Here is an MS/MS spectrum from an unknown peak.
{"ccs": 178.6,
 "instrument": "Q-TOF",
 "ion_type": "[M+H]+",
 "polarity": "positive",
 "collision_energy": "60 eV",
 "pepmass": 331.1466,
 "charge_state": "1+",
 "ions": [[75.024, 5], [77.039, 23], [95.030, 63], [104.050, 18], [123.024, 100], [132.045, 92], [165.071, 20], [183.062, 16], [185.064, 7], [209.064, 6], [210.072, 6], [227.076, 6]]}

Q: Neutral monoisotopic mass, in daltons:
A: 330.1380
Q: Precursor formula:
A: C18H20FN2O3+
Q: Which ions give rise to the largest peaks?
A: 227.076 C14H10FNO+; 210.072 C14H9FN+; 209.064 C14H8FN+; 185.064 C12H8FN+; 132.045 C8H6NO+; 123.024 C7H4FO+; 104.050 C7H6N+; 95.030 C6H4F+
Q: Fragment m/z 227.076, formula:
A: C14H10FNO+
Q: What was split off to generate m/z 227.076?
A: C4H10NO2
Q: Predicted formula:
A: C18H19FN2O3
Q: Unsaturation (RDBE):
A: 10
Q: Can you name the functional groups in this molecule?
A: amide, alcohol, benzene ring, aryl fluoride
Q: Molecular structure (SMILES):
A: c1ccc(C(=O)Nc2cccc(CNC(=O)C(C)(C)O)c2)cc1F
